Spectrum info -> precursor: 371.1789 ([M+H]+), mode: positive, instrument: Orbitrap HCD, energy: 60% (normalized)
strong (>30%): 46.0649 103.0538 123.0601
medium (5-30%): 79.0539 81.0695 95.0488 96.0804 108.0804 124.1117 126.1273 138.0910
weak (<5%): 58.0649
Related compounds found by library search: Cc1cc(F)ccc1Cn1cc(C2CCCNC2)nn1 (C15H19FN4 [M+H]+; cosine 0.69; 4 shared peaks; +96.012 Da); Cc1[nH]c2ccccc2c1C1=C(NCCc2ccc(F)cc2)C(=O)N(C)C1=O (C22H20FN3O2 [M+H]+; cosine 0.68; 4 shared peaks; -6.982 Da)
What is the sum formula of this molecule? C18H27FN2O3S
Give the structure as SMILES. O1CCN(S(=O)(=O)CCc2ccc(F)cc2)C2CCC(N(C)C)CC12
